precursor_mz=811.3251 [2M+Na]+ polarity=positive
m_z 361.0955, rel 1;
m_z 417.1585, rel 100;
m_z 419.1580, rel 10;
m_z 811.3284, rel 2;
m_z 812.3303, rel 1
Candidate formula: C18H26N4O4S. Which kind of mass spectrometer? Bruker timsTOF Pro 2. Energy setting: 20 eV. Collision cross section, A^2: 272.5.
